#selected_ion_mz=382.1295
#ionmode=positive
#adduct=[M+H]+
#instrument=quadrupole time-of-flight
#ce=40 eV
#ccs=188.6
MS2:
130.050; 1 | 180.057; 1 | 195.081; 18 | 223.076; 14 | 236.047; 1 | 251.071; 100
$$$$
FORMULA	C21H19NO6
SMILES	COc1ccc2c(-c3ccccc3)c(C(=O)N3CCOC(C(=O)O)C3)oc2c1
